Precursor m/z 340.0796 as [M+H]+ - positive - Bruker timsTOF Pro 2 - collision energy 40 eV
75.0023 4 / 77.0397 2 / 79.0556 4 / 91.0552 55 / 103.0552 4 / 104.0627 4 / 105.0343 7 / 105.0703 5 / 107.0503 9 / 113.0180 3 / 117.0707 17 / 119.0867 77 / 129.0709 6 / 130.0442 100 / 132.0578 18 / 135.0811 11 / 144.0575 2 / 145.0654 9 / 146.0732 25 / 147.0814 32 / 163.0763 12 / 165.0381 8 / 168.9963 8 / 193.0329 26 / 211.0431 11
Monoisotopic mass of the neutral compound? 339.0711. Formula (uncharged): C14H17N3O3S2. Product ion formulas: 193.0329 C10H9O2S+, 147.0814 C10H11O+, 130.0442 C4H8N3S+, 119.0867 C9H11+, 91.0552 C7H7+. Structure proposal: CCc1nnc(NS(=O)(=O)c2cccc3c2OC(C)(C)C3)s1.
